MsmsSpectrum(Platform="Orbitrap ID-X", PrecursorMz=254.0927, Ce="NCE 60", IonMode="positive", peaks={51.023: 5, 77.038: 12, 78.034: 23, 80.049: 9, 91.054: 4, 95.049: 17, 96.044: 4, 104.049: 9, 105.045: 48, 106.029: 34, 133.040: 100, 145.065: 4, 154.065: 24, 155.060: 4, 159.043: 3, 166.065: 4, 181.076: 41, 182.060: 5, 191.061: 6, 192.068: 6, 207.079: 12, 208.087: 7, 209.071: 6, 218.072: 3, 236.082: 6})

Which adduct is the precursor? [M+H]+
Proposed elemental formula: C14H11N3O2
Main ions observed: 207.079 C13H9N3+; 78.034 C5H4N+; 77.038 C6H5+
Canonical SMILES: n1(-c2ccccc2)cc(-c2c[nH]cc2C(=O)O)cn1
